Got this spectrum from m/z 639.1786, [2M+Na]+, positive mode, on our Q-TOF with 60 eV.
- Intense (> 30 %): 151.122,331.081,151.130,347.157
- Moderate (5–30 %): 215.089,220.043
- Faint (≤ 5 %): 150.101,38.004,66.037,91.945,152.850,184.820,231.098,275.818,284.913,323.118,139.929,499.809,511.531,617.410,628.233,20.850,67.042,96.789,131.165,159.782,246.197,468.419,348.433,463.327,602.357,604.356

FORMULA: C13H16N4O3S
SMILES: Cc1nc(CNC(=O)c2ccn(C(C)C)n2)sc1C(=O)O
